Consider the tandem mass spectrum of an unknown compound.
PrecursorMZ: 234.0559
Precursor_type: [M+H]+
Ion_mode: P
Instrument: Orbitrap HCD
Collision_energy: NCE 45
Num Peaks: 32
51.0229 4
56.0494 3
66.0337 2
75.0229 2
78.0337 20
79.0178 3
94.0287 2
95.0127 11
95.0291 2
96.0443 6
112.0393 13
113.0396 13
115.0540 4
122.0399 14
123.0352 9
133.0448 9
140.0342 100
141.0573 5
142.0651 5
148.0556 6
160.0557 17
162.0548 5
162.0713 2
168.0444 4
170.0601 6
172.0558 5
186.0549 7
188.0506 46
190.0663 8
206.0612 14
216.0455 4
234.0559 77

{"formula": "C12H8FNO3", "smiles": "O=C(O)c1ccc(=O)n(-c2cccc(F)c2)c1"}
